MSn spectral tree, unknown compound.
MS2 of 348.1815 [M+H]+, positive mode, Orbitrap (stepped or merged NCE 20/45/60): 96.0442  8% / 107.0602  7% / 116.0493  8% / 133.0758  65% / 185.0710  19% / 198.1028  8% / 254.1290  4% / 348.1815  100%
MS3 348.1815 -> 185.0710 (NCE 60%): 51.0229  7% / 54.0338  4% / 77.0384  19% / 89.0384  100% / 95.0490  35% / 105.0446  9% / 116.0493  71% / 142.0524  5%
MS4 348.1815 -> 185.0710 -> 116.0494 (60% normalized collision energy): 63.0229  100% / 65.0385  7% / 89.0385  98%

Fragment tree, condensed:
C20H22N5O+ -(C9H13N3)-> C11H9N2O+ -(C3H3NO)-> C8H6N+
1. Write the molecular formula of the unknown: C20H21N5O
2. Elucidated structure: CN(C(=O)c1cc(-c2ccccc2)nn1C)C1CN(c2ccccn2)C1
